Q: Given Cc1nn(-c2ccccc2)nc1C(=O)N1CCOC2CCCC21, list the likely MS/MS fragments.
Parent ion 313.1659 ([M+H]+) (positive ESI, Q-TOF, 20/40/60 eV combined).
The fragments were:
strong (>30%): 186.067 [C10H8N3O+]
medium (5-30%): 77.039 [C6H5+] 103.055 117.045 313.167 [C17H21N4O2+]
weak (<5%): 90.034 [C6H4N+] 130.065 229.109 [C12H13N4O+]
